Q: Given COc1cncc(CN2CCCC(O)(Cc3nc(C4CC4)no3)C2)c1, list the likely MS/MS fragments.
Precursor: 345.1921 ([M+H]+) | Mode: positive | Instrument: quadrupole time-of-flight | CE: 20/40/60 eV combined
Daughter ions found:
92.050   10 "C6H6N+" / 109.053   10 / 122.061   98 "C7H8NO+" / 124.076   66 "C7H10NO+" / 217.134   31 "C13H17N2O+" / 222.125   11 "C11H16N3O2+" / 327.182   14 "C18H23N4O2+" / 345.193   100 "C18H25N4O3+"
